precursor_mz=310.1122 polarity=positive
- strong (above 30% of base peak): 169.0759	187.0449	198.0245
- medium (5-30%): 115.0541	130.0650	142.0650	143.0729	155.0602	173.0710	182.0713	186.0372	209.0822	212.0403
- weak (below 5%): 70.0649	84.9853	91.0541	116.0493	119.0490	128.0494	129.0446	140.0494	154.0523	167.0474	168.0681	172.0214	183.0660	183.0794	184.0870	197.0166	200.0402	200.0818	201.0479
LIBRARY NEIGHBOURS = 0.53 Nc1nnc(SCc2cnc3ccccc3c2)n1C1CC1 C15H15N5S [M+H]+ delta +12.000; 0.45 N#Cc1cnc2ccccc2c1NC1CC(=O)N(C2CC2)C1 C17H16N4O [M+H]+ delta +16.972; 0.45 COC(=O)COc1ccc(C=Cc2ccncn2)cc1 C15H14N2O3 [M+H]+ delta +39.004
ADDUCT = [M+H]+
FORMULA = C16H15N5S
FRAGMENTS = 143.0729 C10H9N+; 142.0650 C10H8N+; 140.0494 C10H6N+; 130.0650 C9H8N+
SMILES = Cc1cc(-c2nn3c(C(C)C)nnc3s2)c2ccccc2n1
NAME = 2-methyl-4-[3-(propan-2-yl)[1,2,4]triazolo[3,4-b][1,3,4]thiadiazol-6-yl]quinoline
INSTRUMENT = Orbitrap ID-X
COLLISION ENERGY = 60% (normalized)
